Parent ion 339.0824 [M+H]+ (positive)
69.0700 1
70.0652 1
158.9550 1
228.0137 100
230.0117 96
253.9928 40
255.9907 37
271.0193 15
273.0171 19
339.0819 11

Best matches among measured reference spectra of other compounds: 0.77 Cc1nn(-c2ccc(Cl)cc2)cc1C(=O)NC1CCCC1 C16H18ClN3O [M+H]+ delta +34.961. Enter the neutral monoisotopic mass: 338.0742. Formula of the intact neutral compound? C14H19BrN4O. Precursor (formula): C14H20BrN4O+. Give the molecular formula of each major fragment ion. 271.0193 C9H12BrN4O+; 253.9928 C9H9BrN3O+; 228.0137 C8H11BrN3+. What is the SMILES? C(C)(NC(=O)N1CCCC1c1ncc(Br)cn1)C1CC1. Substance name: 2-(5-bromopyrimidin-2-yl)-N-[(1S)-1-cyclopropylethyl]pyrrolidine-1-carboxamide. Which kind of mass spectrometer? Bruker timsTOF Pro 2. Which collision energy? 20 eV. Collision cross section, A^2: 172.0.
